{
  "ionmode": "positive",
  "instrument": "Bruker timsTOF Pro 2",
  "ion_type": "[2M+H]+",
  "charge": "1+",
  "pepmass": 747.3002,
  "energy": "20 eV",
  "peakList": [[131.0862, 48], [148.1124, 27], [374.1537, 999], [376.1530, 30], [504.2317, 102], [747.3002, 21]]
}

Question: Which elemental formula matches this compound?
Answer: C19H23N3O3S
Question: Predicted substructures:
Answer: sulfonamide, urea, benzene ring
Question: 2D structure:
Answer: O=S(N)(=O)c1ccc(CCNC(=O)NC(c2ccccc2)C2CC2)cc1
